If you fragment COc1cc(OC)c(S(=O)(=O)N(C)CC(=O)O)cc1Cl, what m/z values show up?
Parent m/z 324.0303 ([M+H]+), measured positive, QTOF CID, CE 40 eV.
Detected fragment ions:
- dominant, above 30% of base peak: 77.039 108.058 111.000 124.052 125.987 155.998 159.022 187.016
CCS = 165.4
